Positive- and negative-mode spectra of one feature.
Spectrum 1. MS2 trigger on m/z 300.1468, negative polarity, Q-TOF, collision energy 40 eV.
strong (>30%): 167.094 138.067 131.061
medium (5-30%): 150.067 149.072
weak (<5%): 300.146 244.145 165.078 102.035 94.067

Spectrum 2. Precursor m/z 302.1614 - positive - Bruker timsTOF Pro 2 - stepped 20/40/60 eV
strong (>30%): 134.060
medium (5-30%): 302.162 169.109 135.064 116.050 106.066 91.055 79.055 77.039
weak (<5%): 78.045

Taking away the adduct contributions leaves 301.1541 from 300.1468 as [M-H]-; 301.1541 from 302.1614 as [M+H]+.
Give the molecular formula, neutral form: C15H19N5O2. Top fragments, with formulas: from the [M+H]+ precursor, 134.060 C8H8NO+, 116.050 C8H6N+, 106.066 C7H8N+, 91.055 C7H7+, 77.039 C6H5+. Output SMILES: CNc1ccccc1C(=O)N1CCCC(c2nc(=O)[nH][nH]2)C1.
